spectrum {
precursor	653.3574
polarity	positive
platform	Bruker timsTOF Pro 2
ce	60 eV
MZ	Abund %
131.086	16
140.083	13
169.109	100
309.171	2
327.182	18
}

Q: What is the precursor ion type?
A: [2M+H]+
Q: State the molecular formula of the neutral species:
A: C18H22N4O2
Q: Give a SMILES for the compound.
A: O=C(Cc1cccc(C2CC2)c1)N1CCCC(c2nc(=O)[nH][nH]2)C1
